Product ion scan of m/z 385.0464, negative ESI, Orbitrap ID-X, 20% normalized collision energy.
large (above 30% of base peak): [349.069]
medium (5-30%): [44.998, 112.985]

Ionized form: [M+Cl]-. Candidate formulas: C13H19FN2O4S2 (-0.1 ppm), C12H18N2O8S (-4.0 ppm), C16H18F4S2 (-4.6 ppm), C13H22ClF3OS2 (+4.9 ppm); 62 CHNOPSFCl formulas within 5 ppm. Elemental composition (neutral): C13H19FN2O4S2. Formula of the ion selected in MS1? C13H19ClFN2O4S2-. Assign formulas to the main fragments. 349.069 C13H18FN2O4S2-. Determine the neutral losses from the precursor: ClH (hydrogen chloride) to 349.069. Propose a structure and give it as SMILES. Cc1ccc(S(=O)(=O)N2CCCC(NS(C)(=O)=O)C2)cc1F.
